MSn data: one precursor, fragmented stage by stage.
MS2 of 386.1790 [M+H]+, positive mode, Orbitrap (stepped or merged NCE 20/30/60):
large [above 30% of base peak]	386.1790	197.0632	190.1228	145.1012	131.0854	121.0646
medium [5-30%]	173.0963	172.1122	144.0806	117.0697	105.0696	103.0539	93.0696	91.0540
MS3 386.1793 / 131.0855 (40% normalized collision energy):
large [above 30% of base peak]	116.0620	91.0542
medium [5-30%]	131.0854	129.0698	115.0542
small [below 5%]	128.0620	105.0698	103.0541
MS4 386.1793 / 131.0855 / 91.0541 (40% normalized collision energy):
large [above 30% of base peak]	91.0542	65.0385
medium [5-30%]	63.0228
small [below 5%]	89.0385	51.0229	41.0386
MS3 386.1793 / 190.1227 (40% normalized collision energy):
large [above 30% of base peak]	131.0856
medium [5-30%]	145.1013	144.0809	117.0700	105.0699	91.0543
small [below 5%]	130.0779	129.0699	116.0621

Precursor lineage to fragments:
C22H28NO3S+, minus C12H17NO3S gives C10H11+, minus C3H4 gives C7H7+
C22H28NO3S+, minus C10H12O2S gives C12H16NO+
1. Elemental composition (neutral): C22H27NO3S
2. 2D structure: c1ccc(C2(C(=O)NC(C)c3ccc(S(=O)(=O)CC)cc3)CCC2)cc1C
